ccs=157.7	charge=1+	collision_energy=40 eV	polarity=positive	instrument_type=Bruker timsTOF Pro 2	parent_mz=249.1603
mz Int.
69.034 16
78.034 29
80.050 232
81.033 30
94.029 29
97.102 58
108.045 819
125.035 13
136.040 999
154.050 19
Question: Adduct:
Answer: [M+H]+
Question: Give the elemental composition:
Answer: C14H20N2O2
Question: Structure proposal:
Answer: CC(NC(=O)c1ncoc1C1CC1)C1CCCC1
